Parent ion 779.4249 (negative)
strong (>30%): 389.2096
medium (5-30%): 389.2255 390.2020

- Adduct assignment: [2M-H]-
- Formula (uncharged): C22H26N6O
- Which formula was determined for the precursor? C44H51N12O2-
- Which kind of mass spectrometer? Bruker timsTOF Pro 2
- Which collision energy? 40 eV
- CCS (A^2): 286.7
